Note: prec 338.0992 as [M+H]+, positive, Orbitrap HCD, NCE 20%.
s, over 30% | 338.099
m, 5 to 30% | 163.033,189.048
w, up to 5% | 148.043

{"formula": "C15H19N3O2S2", "precursor_ion": "C15H20N3O2S2+", "fragments": "189.048 C10H9N2S+, 163.033 C8H7N2S+", "smiles": "CN(CC1CN(c2nc3ccccc3s2)C1)S(=O)(=O)C1CC1"}
